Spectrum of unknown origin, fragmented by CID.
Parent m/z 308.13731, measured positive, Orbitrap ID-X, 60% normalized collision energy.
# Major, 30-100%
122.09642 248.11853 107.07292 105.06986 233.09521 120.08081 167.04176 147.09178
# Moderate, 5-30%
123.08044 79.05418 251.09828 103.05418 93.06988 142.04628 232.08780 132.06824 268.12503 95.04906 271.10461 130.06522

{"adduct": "[M+H]+", "neutral_mass": "307.1296", "precursor_ion": "C16H17F3N3+", "fragments": "248.11853 C16H14N3+, 122.09642 C8H12N+, 120.08081 C8H10N+, 107.07292 C7H9N+, 105.06986 C8H9+", "formula": "C16H16F3N3", "groups": "aniline nitrogen; guanidine; benzene ring; trifluoromethyl", "smiles": "Cc1cc(C)cc(NC(N)=Nc2ccccc2C(F)(F)F)c1", "name": "1A-116"}
